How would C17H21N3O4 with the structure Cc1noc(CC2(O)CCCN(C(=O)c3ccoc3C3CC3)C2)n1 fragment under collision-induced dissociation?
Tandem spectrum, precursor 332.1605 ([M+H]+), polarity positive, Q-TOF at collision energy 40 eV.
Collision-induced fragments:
77.039 | 23 [C6H5+]
79.055 | 32 [C6H7+]
96.082 | 5 [C6H10N+]
107.050 | 100 [C7H7O+]
135.045 | 45 [C8H7O2+]
Collision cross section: 175.8
